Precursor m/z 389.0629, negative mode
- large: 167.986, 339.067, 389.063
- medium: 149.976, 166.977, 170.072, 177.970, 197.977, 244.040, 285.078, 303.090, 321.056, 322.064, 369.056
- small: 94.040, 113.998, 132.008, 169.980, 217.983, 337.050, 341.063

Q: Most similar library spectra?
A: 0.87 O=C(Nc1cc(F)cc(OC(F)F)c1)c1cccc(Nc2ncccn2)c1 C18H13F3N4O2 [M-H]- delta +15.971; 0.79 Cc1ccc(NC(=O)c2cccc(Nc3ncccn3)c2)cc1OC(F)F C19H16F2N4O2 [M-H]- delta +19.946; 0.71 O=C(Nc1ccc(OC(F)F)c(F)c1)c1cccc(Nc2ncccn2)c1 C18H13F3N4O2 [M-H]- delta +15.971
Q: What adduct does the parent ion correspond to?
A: [M-H]-
Q: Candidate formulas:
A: C18H13ClF2N4O2 (+1.7 ppm), C11H15F4N4O5P (-3.7 ppm), C20H12FN4O2P (+5.1 ppm), C10H19FN4O7S2 (+5.8 ppm), C9H14F4N8OS2 (+8.6 ppm); 213 CHNOPSFCl formulas within 10 ppm
Q: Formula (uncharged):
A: C18H13ClF2N4O2
Q: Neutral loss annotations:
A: FH (hydrogen fluoride) to 369.056
Q: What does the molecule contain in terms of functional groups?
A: amide; aniline nitrogen; benzene ring; pyrimidine; aryl chloride
Q: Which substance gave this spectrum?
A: N-[4-chloro-3-(difluoromethoxy)phenyl]-3-[(pyrimidin-2-yl)amino]benzamide
Q: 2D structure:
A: O=C(Nc1ccc(Cl)c(OC(F)F)c1)c1cccc(Nc2ncccn2)c1
Q: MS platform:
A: Bruker timsTOF Pro 2
Q: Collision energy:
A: 40 eV
Q: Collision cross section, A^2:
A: 194.4
